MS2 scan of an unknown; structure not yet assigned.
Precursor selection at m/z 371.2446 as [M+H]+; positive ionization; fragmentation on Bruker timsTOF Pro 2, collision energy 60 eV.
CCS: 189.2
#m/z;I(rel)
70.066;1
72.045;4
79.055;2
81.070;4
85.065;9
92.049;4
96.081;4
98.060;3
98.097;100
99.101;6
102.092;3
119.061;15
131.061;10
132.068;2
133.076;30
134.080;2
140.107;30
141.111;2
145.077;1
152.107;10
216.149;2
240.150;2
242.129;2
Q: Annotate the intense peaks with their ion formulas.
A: 140.107 C8H14NO+, 133.076 C8H9N2+, 98.097 C6H12N+
Q: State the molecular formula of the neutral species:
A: C21H30N4O2
Q: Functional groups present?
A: amide; benzene ring; piperidine; imidazole
Q: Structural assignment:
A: CC(C)CC(=O)NCCC(=O)N1CCCC(Cn2cnc3ccccc32)C1
